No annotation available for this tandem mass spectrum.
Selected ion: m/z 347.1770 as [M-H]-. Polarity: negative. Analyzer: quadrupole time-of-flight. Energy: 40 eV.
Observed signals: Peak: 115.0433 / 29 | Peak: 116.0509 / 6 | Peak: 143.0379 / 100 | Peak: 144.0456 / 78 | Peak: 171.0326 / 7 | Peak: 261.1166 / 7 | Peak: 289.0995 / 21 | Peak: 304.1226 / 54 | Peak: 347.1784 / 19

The [M-H]- assignment implies a neutral mass of 347.1770 + 1.0073 = 348.1843 Da.
Mass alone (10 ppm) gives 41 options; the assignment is C22H24N2O2, error +1.4 ppm, RDBE 12.
Fragments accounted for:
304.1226 C19H16N2O2-, loss of C3H7
289.0995 C18H13N2O2-, loss of C4H10
171.0326 C10H5NO2-, loss of C12H18N
144.0456 C9H6NO-, loss of C13H17NO
143.0379 C9H5NO-, loss of C13H18NO
116.0509 C8H6N-, loss of C14H17NO2
115.0433 C8H5N-, loss of C14H18NO2
Each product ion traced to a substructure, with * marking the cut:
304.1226 *C(NC(=O)c1cc2ccccc2[nH]c1=O)c1ccc(CC)cc1
289.0995 *Cc1ccc(C(*)NC(=O)c2cc3ccccc3[nH]c2=O)cc1
171.0326 *C(=O)c1cc2ccccc2[nH]c1=O
144.0456 *c1cc2ccccc2[nH]c1=O
The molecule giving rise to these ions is CCc1ccc(C(NC(=O)c2cc3ccccc3[nH]c2=O)C(C)C)cc1 (C22H24N2O2).
